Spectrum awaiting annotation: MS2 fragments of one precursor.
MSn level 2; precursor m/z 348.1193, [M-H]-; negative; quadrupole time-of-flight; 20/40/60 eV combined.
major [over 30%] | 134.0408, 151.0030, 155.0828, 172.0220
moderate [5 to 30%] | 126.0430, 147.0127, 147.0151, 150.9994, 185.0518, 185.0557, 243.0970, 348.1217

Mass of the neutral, [M-H]- basis: 348.1193 + 1.0073 = 349.1266 Da
76 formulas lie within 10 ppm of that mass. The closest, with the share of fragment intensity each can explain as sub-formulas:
C17H20FN3O2S +1.6 ppm, 100%
C15H22F2NO4P +3.2 ppm, 96%
C14H18F3N3O4 +4.7 ppm, 96%
Of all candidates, C17H20FN3O2S explains the product ions best (+1.6 ppm, RDBE 9).
Explained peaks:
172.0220 C10H6NS-, loss of C7H13FN2O2
155.0828 C7H11N2O2-, loss of C10H8FNS
126.0430 C5H6N2O2-, loss of C12H13FNS
Matched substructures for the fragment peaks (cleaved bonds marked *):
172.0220 *c1csc(Cc2ccccc2*)n1
155.0828 *C(=O)N(CC)CC(=O)NCC
The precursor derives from N-ethyl-2-(N-ethyl-1-{2-[(2-fluorophenyl)methyl]-1,3-thiazol-4-yl}formamido)acetamide (C17H20FN3O2S), SMILES CCNC(=O)CN(CC)C(=O)c1csc(Cc2ccccc2F)n1.
